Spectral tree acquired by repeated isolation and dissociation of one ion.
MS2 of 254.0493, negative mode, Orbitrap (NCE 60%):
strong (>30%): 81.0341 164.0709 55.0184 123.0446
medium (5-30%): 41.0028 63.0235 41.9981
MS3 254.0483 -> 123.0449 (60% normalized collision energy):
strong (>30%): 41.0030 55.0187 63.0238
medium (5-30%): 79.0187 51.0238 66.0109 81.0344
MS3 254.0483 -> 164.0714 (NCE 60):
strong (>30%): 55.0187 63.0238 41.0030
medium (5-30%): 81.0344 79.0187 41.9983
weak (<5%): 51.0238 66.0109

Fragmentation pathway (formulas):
C11H12NO4S- -(C2H2O2S)-> C9H10NO2-
Precursor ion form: [M-H]-. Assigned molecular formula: C11H13NO4S. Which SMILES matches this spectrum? Cc1ccoc1C(=O)NC1(C(=O)O)CCSC1. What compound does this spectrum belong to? 3-(3-Methylfuran-2-carboxamido)tetrahydrothiophene-3-carboxylic acid.
